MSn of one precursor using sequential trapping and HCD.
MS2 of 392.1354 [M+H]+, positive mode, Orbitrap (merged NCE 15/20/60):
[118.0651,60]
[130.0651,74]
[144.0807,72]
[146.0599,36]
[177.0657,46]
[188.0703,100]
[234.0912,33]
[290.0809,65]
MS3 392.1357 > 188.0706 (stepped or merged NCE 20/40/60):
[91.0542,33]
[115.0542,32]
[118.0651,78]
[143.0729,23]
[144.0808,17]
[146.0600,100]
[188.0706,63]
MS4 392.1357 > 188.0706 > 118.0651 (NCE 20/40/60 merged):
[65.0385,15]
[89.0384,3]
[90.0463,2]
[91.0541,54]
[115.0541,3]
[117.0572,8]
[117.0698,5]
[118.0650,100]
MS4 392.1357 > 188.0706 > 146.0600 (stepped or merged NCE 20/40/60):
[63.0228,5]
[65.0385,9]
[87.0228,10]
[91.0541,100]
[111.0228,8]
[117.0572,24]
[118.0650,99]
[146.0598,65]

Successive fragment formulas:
C20H18N5O4+ -(C9H8N4O2)-> C11H10NO2+ -(C3H2O2)-> C8H8N+
C20H18N5O4+ -(C9H8N4O2)-> C11H10NO2+ -(C2H2O)-> C9H8NO+
{"formula": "C20H17N5O4", "smiles": "O=C(Cn1nnc2ccccc2c1=O)NC(Cc1c[nH]c2ccccc12)C(=O)O"}
